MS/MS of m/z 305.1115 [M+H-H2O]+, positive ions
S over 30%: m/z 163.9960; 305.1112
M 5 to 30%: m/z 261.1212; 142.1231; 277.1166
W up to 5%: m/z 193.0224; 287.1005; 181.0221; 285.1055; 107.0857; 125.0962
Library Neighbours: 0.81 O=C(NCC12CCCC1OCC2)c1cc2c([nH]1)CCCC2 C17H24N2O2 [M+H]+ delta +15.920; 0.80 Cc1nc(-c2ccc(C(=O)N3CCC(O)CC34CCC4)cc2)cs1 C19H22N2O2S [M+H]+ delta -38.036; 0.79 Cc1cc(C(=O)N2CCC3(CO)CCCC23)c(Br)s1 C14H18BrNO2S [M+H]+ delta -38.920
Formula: C13H17F3N2O4
Fragments: 277.1166 C12H16F3N2O2+; 261.1212 C12H16F3N2O+; 193.0224 C6H4F3N2O2+; 163.9960 C5HF3NO2+; 142.1231 C8H16NO+
Smiles: CC(C)CC(CNC(=O)c1ncoc1C(F)(F)F)CC(=O)O
Instrument: Bruker timsTOF Pro 2
Collision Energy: 20 eV
Ccs: 163.2
